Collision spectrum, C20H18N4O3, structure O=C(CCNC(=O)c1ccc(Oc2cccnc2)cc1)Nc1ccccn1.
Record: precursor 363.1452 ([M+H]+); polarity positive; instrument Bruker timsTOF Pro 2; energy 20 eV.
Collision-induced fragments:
intense (> 30 %): 95.061 [C5H7N2+]	149.072 [C8H9N2O+]	198.056 [C12H8NO2+]	269.093 [C15H13N2O3+]	363.145 [C20H19N4O3+] | faint (≤ 5 %): 131.061 [C8H7N2+]	215.081 [C12H11N2O2+]	227.081 [C13H11N2O2+]
Collision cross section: 194.9
